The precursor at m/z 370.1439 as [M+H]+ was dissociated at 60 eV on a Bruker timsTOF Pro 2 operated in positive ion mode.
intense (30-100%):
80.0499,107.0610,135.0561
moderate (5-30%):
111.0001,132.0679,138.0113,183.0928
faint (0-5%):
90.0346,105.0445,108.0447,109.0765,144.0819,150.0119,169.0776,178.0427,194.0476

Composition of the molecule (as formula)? C19H20ClN5O
Molecular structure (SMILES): CC(C)c1c(NC(=O)c2c[nH]nc2C2CC2)cnn1-c1ccc(Cl)cc1
